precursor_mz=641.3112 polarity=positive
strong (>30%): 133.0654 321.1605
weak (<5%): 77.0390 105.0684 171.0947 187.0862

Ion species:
[2M+H]+
How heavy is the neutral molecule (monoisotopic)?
320.1525
Best-fit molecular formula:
C20H20N2O2
SMILES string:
CCc1ccc(C(=O)N2CCC3(C2)C(=O)Nc2ccccc23)cc1
Compound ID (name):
1'-(4-ethylbenzoyl)-1,2-dihydrospiro[indole-3,3'-pyrrolidin]-2-one
Which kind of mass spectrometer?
Bruker timsTOF Pro 2
Collision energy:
20/40/60 eV combined
CCS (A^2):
262.4
